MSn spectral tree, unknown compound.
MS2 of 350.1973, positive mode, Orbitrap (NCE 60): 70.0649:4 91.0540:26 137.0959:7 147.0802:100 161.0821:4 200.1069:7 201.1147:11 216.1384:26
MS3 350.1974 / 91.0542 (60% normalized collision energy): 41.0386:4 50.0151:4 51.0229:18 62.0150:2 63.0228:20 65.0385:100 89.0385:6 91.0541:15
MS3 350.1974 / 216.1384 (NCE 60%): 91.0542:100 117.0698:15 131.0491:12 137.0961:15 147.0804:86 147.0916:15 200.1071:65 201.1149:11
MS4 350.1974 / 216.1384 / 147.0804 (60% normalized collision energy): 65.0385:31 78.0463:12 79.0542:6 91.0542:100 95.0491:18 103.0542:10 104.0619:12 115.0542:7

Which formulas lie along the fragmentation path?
C20H24N5O+, minus C6H6N4 gives C14H18NO+, minus C4H7N gives C10H11O+
Which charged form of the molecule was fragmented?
[M+H]+
What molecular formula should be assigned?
C20H23N5O
Molecular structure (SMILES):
CC(C)c1ccc(C(=O)N2CCN(c3cccc4nncn34)CC2)cc1
